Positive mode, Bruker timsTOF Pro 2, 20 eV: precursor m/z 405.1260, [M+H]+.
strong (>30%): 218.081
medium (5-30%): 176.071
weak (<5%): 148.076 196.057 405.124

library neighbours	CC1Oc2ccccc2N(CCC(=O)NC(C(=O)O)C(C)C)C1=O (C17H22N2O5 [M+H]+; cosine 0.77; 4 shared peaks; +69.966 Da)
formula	C20H18F2N2O5
fragments	218.081 C12H12NO3+; 176.071 C10H10NO2+
smiles	Fc1cc(F)ccc1C(NC(=O)CCN1C(=O)C(C)Oc2ccccc21)C(=O)O
